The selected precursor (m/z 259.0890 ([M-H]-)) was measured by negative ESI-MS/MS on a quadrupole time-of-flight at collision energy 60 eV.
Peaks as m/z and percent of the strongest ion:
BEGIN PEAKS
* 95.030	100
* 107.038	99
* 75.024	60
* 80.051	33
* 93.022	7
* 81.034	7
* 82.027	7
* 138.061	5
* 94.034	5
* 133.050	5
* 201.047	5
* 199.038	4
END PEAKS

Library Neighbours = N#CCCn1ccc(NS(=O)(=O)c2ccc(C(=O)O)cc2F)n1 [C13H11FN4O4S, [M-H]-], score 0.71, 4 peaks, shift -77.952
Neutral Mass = 260.0961
Candidate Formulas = C14H13FN2O2 (+0.7 ppm), C13H18ClFO2 (-6.4 ppm), C8H18ClFN2O4 (+9.1 ppm); 23 CHNOPSFCl formulas within 10 ppm
Formula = C14H13FN2O2
Fragments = 95.030 C6H4F-; 93.022 C5H3NO-; 75.024 C6H3-
Groups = amide, benzene ring, pyridine, aryl fluoride
Smiles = Cn1cc(C(=O)NCc2cccc(F)c2)ccc1=O
